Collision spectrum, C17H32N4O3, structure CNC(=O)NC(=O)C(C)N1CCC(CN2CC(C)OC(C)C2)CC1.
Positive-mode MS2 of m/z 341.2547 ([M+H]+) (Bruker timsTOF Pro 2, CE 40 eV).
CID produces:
        Product m/z  relative abundance          assignment
===========================================================
             98.097                   3             C6H12N+
            124.112                  33             C8H14N+
            126.128                   7             C8H16N+
            128.107                   5            C7H14NO+
            167.118                   4           C9H15N2O+
            169.134                  33           C9H17N2O+
            195.113                 100         C10H15N2O2+
            196.170                   8           C12H22NO+
CCS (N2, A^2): 181.6
